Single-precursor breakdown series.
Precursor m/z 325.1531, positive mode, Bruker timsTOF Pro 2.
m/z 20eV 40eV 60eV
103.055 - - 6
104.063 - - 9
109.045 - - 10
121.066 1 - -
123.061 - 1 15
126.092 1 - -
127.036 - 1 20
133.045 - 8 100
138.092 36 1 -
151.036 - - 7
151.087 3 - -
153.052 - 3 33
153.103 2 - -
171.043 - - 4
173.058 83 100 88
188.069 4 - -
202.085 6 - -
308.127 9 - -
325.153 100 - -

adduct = [M+H]+
fragments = 173.058 C9H8F3+; 138.092 C8H12NO+; 123.061 C8H8F+
formula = C17H19F3N2O
smiles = Cc1cc(C(F)(F)F)ccc1CNCc1noc2c1CCCC2
